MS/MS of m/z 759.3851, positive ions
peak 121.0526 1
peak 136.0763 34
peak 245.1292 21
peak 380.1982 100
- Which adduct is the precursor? [2M+H]+
- What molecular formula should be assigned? C22H25N3O3
- Main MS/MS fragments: 380.1982 C22H26N3O3+; 245.1292 C14H17N2O2+; 136.0763 C8H10NO+
- Structure, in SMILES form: c1cccc(OC)c1N1CC(C(=O)N2CCN(c3ccccc3)CC2)CC1=O
- Which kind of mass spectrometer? Bruker timsTOF Pro 2
- CE: stepped 20/40/60 eV
- CCS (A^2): 277.8
